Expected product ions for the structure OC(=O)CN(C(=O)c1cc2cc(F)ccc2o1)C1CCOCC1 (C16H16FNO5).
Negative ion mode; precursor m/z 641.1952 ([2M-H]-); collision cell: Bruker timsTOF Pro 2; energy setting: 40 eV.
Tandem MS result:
faint, below 5% at m/z 163.021.
moderate, 5-30% at m/z 135.025.
intense, above 30% of base peak at m/z 320.094, 276.104, 149.041.
Ion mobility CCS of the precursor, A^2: 244.3
